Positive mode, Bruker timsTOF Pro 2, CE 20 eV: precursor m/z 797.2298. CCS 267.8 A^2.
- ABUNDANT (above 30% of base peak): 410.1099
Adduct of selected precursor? [2M+Na]+
Calculate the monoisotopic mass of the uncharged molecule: 387.1195
So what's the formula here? C20H16F3N3O2
